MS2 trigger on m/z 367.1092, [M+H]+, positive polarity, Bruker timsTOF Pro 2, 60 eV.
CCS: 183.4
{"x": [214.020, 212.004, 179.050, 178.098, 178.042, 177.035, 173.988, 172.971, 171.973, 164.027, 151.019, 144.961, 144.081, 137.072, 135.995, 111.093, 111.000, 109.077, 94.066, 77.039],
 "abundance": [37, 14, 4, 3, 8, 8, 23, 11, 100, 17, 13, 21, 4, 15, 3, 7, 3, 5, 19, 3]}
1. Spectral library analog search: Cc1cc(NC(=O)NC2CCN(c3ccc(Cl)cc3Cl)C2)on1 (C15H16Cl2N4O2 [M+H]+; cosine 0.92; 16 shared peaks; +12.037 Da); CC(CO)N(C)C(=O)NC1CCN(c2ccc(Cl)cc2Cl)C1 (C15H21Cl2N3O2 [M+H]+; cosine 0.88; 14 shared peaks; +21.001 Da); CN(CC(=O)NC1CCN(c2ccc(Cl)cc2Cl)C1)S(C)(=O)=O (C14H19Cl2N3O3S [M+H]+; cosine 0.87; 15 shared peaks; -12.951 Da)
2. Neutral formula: C17H20Cl2N4O
3. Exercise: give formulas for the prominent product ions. 214.020 C10H10Cl2N+; 173.988 C7H6Cl2N+; 171.973 C7H4Cl2N+; 144.961 C6H3Cl2+; 94.066 C6H8N+
4. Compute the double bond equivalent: 9
5. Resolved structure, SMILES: N#CC1CCN(C(=O)NC2CCN(c3ccc(Cl)cc3Cl)C2)CC1
